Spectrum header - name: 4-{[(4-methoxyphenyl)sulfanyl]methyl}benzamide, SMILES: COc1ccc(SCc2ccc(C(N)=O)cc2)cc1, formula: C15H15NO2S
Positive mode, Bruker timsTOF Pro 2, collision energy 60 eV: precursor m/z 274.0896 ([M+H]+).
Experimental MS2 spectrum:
77.039|45 79.055|21 89.040|552 90.047|999 91.055|480
97.012|23 106.066|259 118.042|199
CCS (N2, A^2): 165.4
